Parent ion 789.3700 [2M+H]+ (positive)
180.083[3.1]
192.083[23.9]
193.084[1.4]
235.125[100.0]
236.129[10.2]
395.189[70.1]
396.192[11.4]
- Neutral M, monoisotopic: 394.1805
- Give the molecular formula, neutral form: C22H23FN4O2
- Instrument: Bruker timsTOF Pro 2
- Collision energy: 20/40/60 eV combined
- CCS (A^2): 263.2
